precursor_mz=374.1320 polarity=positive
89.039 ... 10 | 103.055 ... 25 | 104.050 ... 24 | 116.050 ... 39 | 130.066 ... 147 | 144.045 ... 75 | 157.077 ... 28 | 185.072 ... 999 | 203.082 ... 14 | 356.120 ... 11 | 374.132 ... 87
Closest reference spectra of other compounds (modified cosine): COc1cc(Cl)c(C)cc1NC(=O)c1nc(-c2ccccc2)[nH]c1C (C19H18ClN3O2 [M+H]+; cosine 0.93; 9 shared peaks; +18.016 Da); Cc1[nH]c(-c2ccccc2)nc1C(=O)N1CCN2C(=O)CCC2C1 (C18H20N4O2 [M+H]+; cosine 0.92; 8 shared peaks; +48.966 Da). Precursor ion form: [M+H]+. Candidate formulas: C11H19ClF3N7O2 (+1.7 ppm), C19H17F2N3O3 (+2.5 ppm), C21H24ClNOS (-5.3 ppm); 101 CHNOPSFCl formulas within 10 ppm. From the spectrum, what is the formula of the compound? C19H17F2N3O3. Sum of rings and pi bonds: 12. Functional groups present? amide; methoxy; benzene ring; imidazole. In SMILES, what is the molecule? COc1ccc(NC(=O)c2nc(-c3ccccc3)[nH]c2C)cc1OC(F)F. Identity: N-[3-(difluoromethoxy)-4-methoxyphenyl]-5-methyl-2-phenyl-1H-imidazole-4-carboxamide. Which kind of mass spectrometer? Bruker timsTOF Pro 2. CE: stepped 20/40/60 eV. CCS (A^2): 185.1.
